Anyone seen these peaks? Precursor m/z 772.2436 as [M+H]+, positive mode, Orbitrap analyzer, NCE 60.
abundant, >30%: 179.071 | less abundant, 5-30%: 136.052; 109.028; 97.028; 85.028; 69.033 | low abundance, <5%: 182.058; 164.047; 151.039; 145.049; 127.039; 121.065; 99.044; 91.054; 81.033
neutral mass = 771.2374
precursor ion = C37H42NO17+
fragments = 179.071 C10H11O3+, 109.028 C6H5O2+, 97.028 C5H5O2+, 85.028 C4H5O2+, 69.033 C4H5O+
formula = C37H41NO17
rdbe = 18
class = Hydrolyzable tannins
groups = carboxylic acid; ester; amide; phenol; alcohol; methoxy; glycoside
smiles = COc1cc(C)c(C(=O)Oc2cc(C)c(C(=O)Oc3cc(C)c(C(=O)NC(C)C(=O)O)c(O)c3)c(OC3OC(CO)C(O)C(O)C3OC(C)=O)c2)c(OC)c1
name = Amidepsine H
